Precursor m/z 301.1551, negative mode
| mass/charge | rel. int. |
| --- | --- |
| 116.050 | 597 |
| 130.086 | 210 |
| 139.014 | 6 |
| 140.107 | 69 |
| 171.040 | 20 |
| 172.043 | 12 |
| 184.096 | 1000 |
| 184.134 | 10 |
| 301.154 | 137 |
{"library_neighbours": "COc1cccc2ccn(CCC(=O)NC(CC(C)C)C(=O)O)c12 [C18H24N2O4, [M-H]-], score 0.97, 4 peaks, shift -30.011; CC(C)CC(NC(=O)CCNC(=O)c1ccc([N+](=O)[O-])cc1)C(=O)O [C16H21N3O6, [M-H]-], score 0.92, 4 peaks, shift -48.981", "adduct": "[M-H]-", "neutral_mass": "302.1630", "formula": "C17H22N2O3", "precursor_ion": "C17H21N2O3-", "class": "Amino acids, peptides, and analogues", "smiles": "CC(C)CC(NC(=O)CCn1ccc2ccccc21)C(=O)O", "instrument": "Orbitrap ID-X", "collision_energy": "20% (normalized)"}
